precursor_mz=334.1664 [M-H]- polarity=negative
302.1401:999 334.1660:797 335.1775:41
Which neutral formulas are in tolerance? C18H25NO5 (+1.2 ppm), C13H26ClF4N3 (-4.4 ppm), C16H30FNOS2 (-4.8 ppm), C13H25F4NO4 (+5.1 ppm), C19H26FNOS (+5.3 ppm); 29 CHNOPSFCl formulas within 10 ppm. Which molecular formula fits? C18H25NO5. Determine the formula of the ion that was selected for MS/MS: C18H24NO5-. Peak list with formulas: 302.1401 C17H20NO4-. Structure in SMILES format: COc1cc(C(=O)N2CCCC(CCC(=O)O)C2)cc(OC)c1C. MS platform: Bruker timsTOF Pro 2. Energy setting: 20 eV. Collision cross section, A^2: 195.3.
